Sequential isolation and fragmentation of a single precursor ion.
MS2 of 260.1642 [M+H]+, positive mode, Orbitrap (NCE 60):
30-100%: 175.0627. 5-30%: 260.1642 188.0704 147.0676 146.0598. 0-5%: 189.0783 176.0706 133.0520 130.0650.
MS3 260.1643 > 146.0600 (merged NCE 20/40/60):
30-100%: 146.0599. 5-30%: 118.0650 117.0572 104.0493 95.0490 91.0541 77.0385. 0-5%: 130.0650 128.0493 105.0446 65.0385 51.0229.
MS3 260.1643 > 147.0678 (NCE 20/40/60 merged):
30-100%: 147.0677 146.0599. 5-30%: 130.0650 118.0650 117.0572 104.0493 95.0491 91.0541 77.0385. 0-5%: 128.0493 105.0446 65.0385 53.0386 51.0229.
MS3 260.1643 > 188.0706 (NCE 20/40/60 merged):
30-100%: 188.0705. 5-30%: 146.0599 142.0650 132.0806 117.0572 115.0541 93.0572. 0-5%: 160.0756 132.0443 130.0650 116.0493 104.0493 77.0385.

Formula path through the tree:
C16H22NO2+ -(C7H14O)-> C9H8NO+
C16H22NO2+ -(C7H13O)-> C9H9NO+
C16H22NO2+ -(C5H12)-> C11H10NO2+
1. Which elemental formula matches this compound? C16H21NO2
2. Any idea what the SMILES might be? CCCCCCCc1[nH]c2ccccc2c(=O)c1O
3. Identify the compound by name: 2-HEPTYL-3-HYDROXY-4-QUINOLONE
4. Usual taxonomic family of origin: Pseudomonadaceae
